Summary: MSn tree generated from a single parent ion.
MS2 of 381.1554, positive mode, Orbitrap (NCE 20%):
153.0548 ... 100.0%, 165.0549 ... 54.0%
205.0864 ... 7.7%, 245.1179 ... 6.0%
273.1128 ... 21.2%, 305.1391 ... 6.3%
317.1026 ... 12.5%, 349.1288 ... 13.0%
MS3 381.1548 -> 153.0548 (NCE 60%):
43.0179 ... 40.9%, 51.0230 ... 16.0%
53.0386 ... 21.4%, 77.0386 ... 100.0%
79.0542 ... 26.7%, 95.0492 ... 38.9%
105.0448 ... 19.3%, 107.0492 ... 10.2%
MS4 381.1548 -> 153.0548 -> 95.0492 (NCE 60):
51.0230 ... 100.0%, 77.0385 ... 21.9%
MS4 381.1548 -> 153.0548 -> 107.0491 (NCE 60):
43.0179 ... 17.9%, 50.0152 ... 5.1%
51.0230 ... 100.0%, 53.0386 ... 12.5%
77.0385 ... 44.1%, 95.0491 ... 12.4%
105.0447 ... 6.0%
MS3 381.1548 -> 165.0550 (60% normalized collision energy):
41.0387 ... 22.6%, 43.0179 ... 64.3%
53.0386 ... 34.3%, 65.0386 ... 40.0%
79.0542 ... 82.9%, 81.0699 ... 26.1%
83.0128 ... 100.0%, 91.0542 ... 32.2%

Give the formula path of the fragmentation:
C19H25O8+ -(C11H16O5)-> C8H9O3+ -(C2H2O2)-> C6H7O+
C19H25O8+ -(C11H16O5)-> C8H9O3+ -(CH2O2)-> C7H7O+
C19H25O8+ -(C10H16O5)-> C9H9O3+
1. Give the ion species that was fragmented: [M+H]+
2. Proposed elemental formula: C19H24O8
3. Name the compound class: Benzoic acids and derivatives
4. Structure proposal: COC(=O)c1c(C)cc(O)c(C)c1OC1C(=O)C(C)=C(O)C(O)C1(C)OC
5. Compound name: methyl 2-(4,5-dihydroxy-6-methoxy-3,6-dimethyl-2-oxocyclohex-3-en-1-yl)oxy-4-hydroxy-3,6-dimethylbenzoate
